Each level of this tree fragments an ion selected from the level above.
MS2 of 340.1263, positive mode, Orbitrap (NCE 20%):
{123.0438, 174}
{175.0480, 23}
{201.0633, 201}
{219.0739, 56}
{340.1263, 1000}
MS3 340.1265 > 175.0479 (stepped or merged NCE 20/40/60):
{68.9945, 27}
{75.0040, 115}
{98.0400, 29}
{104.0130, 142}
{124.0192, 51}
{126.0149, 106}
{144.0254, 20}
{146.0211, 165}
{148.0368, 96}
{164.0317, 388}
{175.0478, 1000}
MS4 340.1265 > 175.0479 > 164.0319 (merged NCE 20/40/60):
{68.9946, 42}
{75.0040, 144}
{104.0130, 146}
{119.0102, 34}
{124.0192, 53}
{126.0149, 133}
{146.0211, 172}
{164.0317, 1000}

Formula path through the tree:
C16H17F3N3O2+ -(C9H11NO2)-> C7H6F3N2+
Adduct	[M+H]+
Formula	C16H16F3N3O2
Smiles	Cc1cc(C(=O)NC2CN(c3cc(C(F)(F)F)ccn3)C2)c(C)o1
